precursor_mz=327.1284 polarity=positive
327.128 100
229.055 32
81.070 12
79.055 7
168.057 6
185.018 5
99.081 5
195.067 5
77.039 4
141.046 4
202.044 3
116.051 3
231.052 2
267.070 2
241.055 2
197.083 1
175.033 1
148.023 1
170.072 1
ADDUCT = [M+H]+
FORMULA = C17H18N4OS
FRAGMENTS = 229.055 C11H9N4S+; 195.067 C11H7N4+; 99.081 C6H11O+; 81.070 C6H9+; 79.055 C6H7+
NAME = 4-{[(oxan-2-yl)methyl]sulfanyl}-1-phenyl-1H-pyrazolo[3,4-d]pyrimidine
SMILES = c1ccc(-n2ncc3c(SCC4CCCCO4)ncnc32)cc1
INSTRUMENT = Bruker timsTOF Pro 2
COLLISION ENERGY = stepped 20/40/60 eV
CCS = 177.0
